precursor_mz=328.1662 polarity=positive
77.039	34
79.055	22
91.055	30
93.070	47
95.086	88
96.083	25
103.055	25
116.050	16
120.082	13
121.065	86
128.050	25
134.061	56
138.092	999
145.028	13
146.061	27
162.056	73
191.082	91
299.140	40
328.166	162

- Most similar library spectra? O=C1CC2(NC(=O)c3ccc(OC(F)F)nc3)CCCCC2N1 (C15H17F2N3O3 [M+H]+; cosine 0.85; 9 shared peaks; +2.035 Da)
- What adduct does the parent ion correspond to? [M+H]+
- Formulas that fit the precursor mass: C18H21N3O3 (+1.9 ppm), C9H26N7O2PS (-5.2 ppm), C16H18FN7 (-5.6 ppm), C15H22F5NO (-9.9 ppm); 36 CHNOPSFCl formulas within 10 ppm
- Which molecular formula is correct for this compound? C18H21N3O3
- Substructure-indicative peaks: 91.055 = benzyl/tropylium, 77.039 = phenyl
- Any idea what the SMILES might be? O=C1CC2(NC(=O)C3CNC(=O)c4ccccc43)CCCCC2N1
- Instrument: Bruker timsTOF Pro 2
- Which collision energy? stepped 20/40/60 eV
- Collision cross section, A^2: 167.4
